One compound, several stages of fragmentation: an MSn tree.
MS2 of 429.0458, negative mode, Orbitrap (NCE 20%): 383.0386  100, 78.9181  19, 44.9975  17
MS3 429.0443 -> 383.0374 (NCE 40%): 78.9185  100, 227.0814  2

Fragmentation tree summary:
C20H18BrN2O4- -(CH2O2)-> C19H16BrN2O2-
How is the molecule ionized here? [M+HCOO]-
Determine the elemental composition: C19H17BrN2O2
Structural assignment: O=C(Nc1cc2c3c(c1)CCC(=O)N3CCC2)c1ccccc1Br
